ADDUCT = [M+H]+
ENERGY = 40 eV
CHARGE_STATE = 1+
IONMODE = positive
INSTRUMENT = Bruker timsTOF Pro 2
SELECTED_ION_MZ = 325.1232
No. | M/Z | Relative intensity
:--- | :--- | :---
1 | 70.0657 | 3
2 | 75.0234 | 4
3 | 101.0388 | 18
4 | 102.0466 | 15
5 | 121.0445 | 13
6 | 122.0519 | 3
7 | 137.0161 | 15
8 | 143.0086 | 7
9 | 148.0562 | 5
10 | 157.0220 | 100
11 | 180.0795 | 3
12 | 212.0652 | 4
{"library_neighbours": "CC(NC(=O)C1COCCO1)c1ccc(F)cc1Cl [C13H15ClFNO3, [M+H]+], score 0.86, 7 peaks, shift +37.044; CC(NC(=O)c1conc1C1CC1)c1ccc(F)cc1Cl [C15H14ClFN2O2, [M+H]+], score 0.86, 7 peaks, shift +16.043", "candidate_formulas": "C15H18ClFN4O (+1.9 ppm), C15H26ClFS2 (+3.3 ppm), C9H20ClF3N4O3 (-5.2 ppm), C20H20O2S (-7.6 ppm), C10H20F4N2O3S (+8.8 ppm); 57 CHNOPSFCl formulas within 10 ppm", "formula": "C15H18ClFN4O", "fragments": "212.0652 C11H12ClFN+; 157.0220 C8H7ClF+; 148.0562 C9H7FN+; 122.0519 C8H7F+; 121.0445 C8H6F+; 101.0388 C8H5+; 75.0234 C6H3+; 70.0657 C4H8N+", "smiles": "Fc1cccc(Cl)c1CCN1CCOC(Cn2ccnn2)C1"}
